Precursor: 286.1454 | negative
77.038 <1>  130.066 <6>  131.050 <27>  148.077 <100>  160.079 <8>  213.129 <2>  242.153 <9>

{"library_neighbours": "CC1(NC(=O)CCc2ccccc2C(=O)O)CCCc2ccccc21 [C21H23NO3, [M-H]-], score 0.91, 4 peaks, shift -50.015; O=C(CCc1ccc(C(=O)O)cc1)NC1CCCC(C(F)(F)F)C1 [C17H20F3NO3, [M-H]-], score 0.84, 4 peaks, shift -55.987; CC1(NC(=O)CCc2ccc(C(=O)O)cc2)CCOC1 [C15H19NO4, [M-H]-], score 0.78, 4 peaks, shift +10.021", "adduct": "[M-H]-", "formula": "C17H21NO3", "precursor_ion": "C17H20NO3-", "smiles": "O=C(CCc1ccc(C(=O)O)cc1)NCC1CC=CCC1", "instrument": "Bruker timsTOF Pro 2", "collision_energy": "40 eV", "ccs": "173.2"}
